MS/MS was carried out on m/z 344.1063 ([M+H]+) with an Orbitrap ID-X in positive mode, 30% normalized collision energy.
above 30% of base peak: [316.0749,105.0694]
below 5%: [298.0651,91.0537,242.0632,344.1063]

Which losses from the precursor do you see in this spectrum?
C2H4 (ethylene) to 316.0749, C2H6O (ethanol) to 298.0651
Candidate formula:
C17H17N3O3S
Annotated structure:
CCOC(=O)c1sc(C)c2c(=O)n(CCc3ccccc3)nnc12
